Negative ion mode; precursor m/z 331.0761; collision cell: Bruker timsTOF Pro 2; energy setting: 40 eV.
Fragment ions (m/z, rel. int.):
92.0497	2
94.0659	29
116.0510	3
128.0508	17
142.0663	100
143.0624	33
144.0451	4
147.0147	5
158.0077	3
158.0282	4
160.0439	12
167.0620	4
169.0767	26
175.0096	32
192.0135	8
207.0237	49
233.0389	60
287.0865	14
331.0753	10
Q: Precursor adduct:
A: [M-H]-
Q: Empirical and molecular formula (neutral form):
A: C16H16N2O4S
Q: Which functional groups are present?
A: carboxylic acid; sulfonamide; benzene ring; pyridine; pyrrolidine
Q: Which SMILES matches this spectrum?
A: O=C(O)C1CC2CCC1N2S(=O)(=O)c1cnc2ccccc2c1
